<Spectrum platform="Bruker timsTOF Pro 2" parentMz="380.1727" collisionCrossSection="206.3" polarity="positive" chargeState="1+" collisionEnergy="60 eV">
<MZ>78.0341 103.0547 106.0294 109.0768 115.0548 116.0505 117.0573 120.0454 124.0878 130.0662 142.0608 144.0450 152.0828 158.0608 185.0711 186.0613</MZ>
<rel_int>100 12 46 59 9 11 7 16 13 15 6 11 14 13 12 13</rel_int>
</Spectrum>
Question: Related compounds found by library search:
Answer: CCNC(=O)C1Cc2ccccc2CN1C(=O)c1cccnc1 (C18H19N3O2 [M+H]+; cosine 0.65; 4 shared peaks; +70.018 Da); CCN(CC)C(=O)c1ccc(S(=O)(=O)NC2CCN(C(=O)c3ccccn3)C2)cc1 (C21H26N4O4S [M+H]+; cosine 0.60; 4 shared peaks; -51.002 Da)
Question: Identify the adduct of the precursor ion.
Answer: [M+H]+
Question: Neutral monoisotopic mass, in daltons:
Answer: 379.1644
Question: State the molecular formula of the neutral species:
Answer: C20H21N5O3
Question: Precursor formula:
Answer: C20H22N5O3+
Question: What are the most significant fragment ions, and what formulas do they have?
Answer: 185.0711 C11H9N2O+; 152.0828 C7H10N3O+; 124.0878 C6H10N3+; 109.0768 C6H9N2+; 78.0341 C5H4N+
Question: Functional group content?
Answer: amide, pyridine, furan, pyrazole
Question: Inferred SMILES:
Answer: Cc1cc(-c2cc(C(=O)Nc3c(C)nn(C)c3C)c3c(C)noc3n2)c(C)o1
